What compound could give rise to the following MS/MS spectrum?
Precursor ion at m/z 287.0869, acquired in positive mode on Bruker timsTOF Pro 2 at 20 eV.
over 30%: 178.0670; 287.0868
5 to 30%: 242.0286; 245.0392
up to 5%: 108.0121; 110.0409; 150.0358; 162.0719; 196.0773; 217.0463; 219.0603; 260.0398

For [M+H]+ the neutral molecule weighs 287.0869 - 1.0073 = 286.0796.
Accurate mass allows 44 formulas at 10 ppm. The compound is C12H15FN2O3S (+3.1 ppm, 6 rings plus double bonds).
Top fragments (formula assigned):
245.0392 C9H10FN2O3S+, loss of C3H6
242.0286 C10H9FNO3S+, loss of dimethylamine or ethylamine (C2H7N)
178.0670 C10H9FNO+, loss of C2H7NO2S
The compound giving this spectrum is N-[3-(dimethylsulfamoyl)-4-fluorophenyl]cyclopropanecarboxamide, C12H15FN2O3S, SMILES CN(C)S(=O)(=O)c1cc(NC(=O)C2CC2)ccc1F.
